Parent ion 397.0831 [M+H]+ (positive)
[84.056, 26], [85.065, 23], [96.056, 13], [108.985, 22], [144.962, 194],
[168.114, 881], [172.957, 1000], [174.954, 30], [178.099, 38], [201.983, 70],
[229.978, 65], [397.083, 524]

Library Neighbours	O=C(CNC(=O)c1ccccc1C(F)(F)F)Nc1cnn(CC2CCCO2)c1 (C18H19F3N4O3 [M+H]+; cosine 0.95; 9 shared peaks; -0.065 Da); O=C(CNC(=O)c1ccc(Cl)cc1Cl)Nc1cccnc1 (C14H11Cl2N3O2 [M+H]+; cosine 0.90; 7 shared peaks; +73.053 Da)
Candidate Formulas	C17H18Cl2N4O3 (+0.6 ppm), C23H21ClS2 (-3.8 ppm), C17H23Cl2FO3S (+7.4 ppm), C12H16Cl2F2N8O (-8.6 ppm); 221 CHNOPSFCl formulas within 10 ppm
Formula	C17H18Cl2N4O3
Fragments	229.978 C9H6Cl2NO2+; 201.983 C8H6Cl2NO+; 172.957 C7H3Cl2O+; 168.114 C8H14N3O+; 144.962 C6H3Cl2+
Groups	amide; benzene ring; pyrazole; aryl chloride
Name	2-[(3,4-dichlorophenyl)formamido]-N-{1-[(oxolan-2-yl)methyl]-1H-pyrazol-4-yl}acetamide
Smiles	N(C(=O)CNC(=O)c1ccc(Cl)c(Cl)c1)c1cnn(CC2CCCO2)c1
Instrument	Bruker timsTOF Pro 2
Collision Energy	20/40/60 eV combined
Ccs	202.5
